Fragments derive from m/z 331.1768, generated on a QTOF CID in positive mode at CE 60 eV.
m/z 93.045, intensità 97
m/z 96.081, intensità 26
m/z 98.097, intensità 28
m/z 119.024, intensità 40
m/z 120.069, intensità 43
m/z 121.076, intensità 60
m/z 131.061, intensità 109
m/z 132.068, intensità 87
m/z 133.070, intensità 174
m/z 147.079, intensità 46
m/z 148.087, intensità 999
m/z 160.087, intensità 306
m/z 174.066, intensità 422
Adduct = [M+H]+
Formula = C17H22N4O3
Groups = amide; lactam; methoxy; pyridine; imidazole
Smiles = O=C1C(OC)CCCCN1CC(=O)Nc1ccc2nc(C)cn2c1
